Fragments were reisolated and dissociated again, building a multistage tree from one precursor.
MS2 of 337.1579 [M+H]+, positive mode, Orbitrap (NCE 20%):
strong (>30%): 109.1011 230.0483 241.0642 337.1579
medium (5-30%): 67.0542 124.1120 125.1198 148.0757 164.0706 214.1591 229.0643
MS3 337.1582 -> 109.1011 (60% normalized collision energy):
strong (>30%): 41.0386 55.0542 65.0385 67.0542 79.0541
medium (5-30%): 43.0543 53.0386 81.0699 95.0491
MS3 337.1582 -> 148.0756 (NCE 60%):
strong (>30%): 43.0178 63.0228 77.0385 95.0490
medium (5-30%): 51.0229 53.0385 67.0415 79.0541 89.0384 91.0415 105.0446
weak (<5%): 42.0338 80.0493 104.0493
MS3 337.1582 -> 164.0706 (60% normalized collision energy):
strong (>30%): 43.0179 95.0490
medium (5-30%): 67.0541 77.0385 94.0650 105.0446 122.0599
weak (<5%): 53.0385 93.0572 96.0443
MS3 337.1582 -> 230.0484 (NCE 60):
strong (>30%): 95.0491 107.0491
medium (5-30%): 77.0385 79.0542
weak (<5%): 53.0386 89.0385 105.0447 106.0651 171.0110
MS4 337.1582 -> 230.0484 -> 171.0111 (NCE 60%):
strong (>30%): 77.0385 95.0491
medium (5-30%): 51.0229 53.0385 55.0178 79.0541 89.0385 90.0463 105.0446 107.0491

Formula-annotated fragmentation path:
C17H25N2O3S+ -(C9H12N2O3S)-> C8H13+
C17H25N2O3S+ -(C8H15NO2S)-> C9H10NO+
Formula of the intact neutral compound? C17H24N2O3S. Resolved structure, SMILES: c1cc(CNC(C)=O)ccc1S(=O)(=O)N1CC2(CCCCC2)C1.
